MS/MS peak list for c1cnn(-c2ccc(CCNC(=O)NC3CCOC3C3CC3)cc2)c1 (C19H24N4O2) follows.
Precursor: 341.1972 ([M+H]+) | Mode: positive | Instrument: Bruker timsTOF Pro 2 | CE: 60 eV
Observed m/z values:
77.039 999
79.055 595
81.070 487
82.066 511
91.055 805
93.071 456
110.097 940
171.092 459
CCS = 175.4
